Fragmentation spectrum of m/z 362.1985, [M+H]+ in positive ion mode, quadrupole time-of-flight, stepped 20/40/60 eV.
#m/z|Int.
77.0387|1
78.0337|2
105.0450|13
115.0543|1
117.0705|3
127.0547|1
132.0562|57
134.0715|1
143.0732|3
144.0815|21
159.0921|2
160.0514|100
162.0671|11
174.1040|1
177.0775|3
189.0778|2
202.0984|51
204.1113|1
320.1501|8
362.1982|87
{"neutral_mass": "361.1903", "candidate_formulas": "C21H23N5O (+2.7 ppm), C15H25F2N5O3 (-3.7 ppm), C13H30ClF2N5S (+9.3 ppm); 41 CHNOPSFCl formulas within 10 ppm", "formula": "C21H23N5O", "fragments": "202.0984 C11H12N3O+; 162.0671 C8H8N3O+; 160.0514 C8H6N3O+; 144.0815 C10H10N+; 132.0562 C7H6N3+", "smiles": "c1nn(C(C)C)c2nc(C)c(C(=O)NCCc3c[nH]c4ccccc34)cc12", "name": "N-[2-(1H-indol-3-yl)ethyl]-6-methyl-1-(propan-2-yl)-1H-pyrazolo[3,4-b]pyridine-5-carboxamide"}
